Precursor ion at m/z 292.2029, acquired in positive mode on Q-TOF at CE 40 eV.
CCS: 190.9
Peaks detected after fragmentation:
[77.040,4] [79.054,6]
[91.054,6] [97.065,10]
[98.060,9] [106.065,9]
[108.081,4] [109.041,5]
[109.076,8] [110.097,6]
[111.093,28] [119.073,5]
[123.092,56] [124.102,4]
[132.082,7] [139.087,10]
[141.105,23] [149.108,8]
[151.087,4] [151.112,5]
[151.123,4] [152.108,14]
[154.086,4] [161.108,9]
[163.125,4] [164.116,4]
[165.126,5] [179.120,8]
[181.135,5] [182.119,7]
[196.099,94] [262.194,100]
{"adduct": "[M+H]+", "neutral_mass": "291.1947", "precursor_ion": "C16H26N3O2+", "fragments": "262.194 C15H24N3O+, 152.108 C9H14NO+, 141.105 C7H13N2O+, 139.087 C7H11N2O+, 123.092 C7H11N2+, 111.093 C6H11N2+, 98.060 C5H8NO+, 97.065 C6H9O+", "neutral_losses": "CH2O (formaldehyde) to 262.194", "formula": "C16H25N3O2", "rdbe": "6", "groups": "secondary amine, pyrazole", "smiles": "Cc1nn(C)c(C)c1C1OCCC1NCC1=CCCOC1"}
